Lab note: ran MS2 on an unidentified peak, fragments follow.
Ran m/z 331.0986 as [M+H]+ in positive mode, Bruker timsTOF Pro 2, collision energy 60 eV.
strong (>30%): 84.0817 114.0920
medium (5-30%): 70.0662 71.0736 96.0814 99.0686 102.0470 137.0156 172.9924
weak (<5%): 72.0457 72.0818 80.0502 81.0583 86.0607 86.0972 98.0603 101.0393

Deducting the [M+H]+ adduct from the precursor gives 331.0986 - 1.0073 = 330.0913 Da.
formula_candidates=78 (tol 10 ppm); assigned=C15H20Cl2N2O2; error=+3.5 ppm; rdbe=6
Top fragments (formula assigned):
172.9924 C8H7Cl2+, loss of C7H14N2O2
137.0156 C8H6Cl+, loss of C7H15ClN2O2
114.0920 C6H12NO+, loss of C9H9Cl2NO
102.0470 C8H6+, loss of C7H15Cl2N2O2
99.0686 C5H9NO+, loss of C10H12Cl2NO
96.0814 C6H10N+, loss of C9H11Cl2NO2
84.0817 C5H10N+, loss of C10H11Cl2NO2
71.0736 C4H9N+, loss of C11H12Cl2NO2
70.0662 C4H8N+, loss of C11H13Cl2NO2
Fragment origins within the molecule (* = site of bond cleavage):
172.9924 *CCc1ccc(Cl)cc1Cl
114.0920 *CN1CCOC(C)C1
99.0686 *N1CCOC(C)C1
Match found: C15H20Cl2N2O2 / CC1CN(CC(=O)NCCc2ccc(Cl)cc2Cl)CCO1
